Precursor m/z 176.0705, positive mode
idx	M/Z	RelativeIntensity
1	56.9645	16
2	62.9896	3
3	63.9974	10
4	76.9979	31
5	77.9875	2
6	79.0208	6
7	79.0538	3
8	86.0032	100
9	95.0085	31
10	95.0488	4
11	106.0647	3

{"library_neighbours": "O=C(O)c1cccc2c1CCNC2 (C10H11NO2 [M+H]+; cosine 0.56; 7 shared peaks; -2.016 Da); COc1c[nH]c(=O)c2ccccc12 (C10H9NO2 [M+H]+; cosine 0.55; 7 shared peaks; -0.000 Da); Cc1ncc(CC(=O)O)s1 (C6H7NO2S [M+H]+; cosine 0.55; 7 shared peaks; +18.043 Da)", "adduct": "[M+H-H2O]+", "formula": "C10H11NO3", "fragments": "95.0488 C6H7O+, 86.0032 C6N+, 79.0538 C6H7+", "smiles": "CC(=O)Nc1ccc(C)c(C(=O)O)c1", "name": "5-acetamido-2-methylbenzoic acid", "instrument": "Orbitrap ID-X", "collision_energy": "NCE 60%"}
